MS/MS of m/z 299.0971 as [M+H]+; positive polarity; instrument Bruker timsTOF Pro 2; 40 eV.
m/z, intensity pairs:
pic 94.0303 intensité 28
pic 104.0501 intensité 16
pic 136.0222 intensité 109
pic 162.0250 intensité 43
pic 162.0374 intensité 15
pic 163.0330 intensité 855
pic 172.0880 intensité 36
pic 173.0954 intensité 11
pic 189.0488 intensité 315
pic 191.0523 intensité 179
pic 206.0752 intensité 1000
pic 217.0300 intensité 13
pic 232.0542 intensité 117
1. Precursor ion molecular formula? C15H15N4OS+
2. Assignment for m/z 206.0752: C10H12N3S+
3. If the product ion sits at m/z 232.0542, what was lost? C4H5N
4. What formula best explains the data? C15H14N4OS
5. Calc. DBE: 11
6. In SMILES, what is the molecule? CC(NC(=O)c1ccc[nH]1)c1nc(-c2cccnc2)cs1
